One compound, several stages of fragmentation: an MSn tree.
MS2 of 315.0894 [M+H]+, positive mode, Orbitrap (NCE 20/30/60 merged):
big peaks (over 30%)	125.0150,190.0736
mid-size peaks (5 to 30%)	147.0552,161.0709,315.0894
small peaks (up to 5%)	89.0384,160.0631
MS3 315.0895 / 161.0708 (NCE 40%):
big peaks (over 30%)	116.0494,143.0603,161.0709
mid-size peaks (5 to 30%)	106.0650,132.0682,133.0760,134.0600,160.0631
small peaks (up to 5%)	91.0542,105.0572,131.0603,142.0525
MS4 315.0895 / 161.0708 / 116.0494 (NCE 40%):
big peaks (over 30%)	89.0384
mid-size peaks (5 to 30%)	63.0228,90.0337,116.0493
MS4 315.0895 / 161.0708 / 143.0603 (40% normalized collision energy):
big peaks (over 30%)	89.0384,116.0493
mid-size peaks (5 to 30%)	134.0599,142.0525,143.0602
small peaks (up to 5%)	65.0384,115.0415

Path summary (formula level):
C17H16ClN2O2+, minus C8H7ClO gives C9H9N2O+, minus CH3NO gives C8H6N+
C17H16ClN2O2+, minus C8H7ClO gives C9H9N2O+, minus H2O gives C9H7N2+
MolecularFormula: C17H15ClN2O2. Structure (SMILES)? COc1cc(N)c2nc(OCc3cccc(Cl)c3)ccc2c1.
